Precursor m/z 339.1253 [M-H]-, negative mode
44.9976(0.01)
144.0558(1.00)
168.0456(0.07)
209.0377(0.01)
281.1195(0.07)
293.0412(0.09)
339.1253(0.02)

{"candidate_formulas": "C13H18ClFN8 (-0.4 ppm), C18H17FN4O2 (-2.9 ppm), C12H22ClFN4O4 (+3.6 ppm), C20H20O5 (+4.4 ppm); 32 CHNOPSFCl formulas within 5 ppm", "formula": "C18H17FN4O2", "groups": "amide, benzene ring, pyridine, pyrazole, aryl fluoride", "smiles": "O=C(COc1ccc(F)cc1)NCCn1cc(-c2ccncc2)cn1", "name": "2-(4-fluorophenoxy)-N-{2-[4-(pyridin-4-yl)-1H-pyrazol-1-yl]ethyl}acetamide", "instrument": "Orbitrap ID-X", "collision_energy": "NCE 20"}
